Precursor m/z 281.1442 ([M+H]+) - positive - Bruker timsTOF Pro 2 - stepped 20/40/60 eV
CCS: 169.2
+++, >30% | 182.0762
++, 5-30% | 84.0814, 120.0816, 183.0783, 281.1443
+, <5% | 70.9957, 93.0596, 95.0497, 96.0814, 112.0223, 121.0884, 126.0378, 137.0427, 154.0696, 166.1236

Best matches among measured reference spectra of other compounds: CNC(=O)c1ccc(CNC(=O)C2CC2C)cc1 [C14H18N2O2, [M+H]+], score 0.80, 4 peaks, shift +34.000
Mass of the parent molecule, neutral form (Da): 280.1358
Formula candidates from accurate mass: C14H26Cl2O (+3.0 ppm), C13H20N4OS (+4.1 ppm), C10H18F2N4O3 (+7.9 ppm); 19 CHNOPSFCl formulas within 10 ppm
Candidate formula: C13H20N4OS
What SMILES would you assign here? O=C(NCC1CC1)C1(NCc2csnn2)CCCC1
